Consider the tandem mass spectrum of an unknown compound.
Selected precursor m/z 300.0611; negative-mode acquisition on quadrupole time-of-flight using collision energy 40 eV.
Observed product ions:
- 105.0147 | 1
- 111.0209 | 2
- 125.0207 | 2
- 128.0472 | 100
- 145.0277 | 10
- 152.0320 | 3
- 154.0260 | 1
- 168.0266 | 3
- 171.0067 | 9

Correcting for [M-H]-, the parent compound comes out at 300.0611 + 1.0073 = 301.0684 Da.
48 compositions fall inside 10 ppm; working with C12H10F3N3O3 (+3.2 ppm; RDBE 8).
Assigned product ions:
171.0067 C8H2F3O-, loss of C4H7N3O2
152.0320 C8H4F2N-, loss of C4H5FN2O3
145.0277 C7H4F3-, loss of C5H5N3O3
Structural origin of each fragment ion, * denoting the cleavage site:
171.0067 *C(=O)Cc1cc(F)c(F)cc1F
145.0277 *Cc1cc(F)c(F)cc1F
Structure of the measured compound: N-[1-(5-hydroxy-1,2,4-oxadiazol-3-yl)ethyl]-2-(2,4,5-trifluorophenyl)acetamide, C12H10F3N3O3, CC(NC(=O)Cc1cc(F)c(F)cc1F)c1noc(O)n1.
